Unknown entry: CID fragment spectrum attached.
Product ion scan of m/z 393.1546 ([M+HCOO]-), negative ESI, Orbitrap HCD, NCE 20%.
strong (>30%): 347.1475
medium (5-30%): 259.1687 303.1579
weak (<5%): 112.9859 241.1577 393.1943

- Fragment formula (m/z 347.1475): C19H23O6-
- Which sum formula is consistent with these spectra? C19H24O6
- Superclass/class: Lipids and lipid-like molecules > Prenol lipids > Diterpenoids
- Detected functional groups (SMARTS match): carboxylic acid, lactone, alcohol
- Identify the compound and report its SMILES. C1CC2CC3(CC2=C)C(C(=O)O)C2C4(C)C(=O)OC2(C(O)CC4O)C13
- Identify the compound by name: Gibberellin A54
- Which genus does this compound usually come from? Gibberella
